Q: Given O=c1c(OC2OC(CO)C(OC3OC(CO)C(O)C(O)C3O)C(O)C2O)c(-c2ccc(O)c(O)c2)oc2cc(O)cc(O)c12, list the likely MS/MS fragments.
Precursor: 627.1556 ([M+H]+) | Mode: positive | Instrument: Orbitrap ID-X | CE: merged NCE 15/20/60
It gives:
61.028: 0.04 C2H5O2+
85.028: 0.07 C4H5O2+
145.050: 0.05 C6H9O4+
153.018: 0.04 C7H5O4+
163.060: 0.04 C6H11O5+
229.050: 0.05
257.045: 0.04 C14H9O5+
303.050: 1.00 C15H11O7+
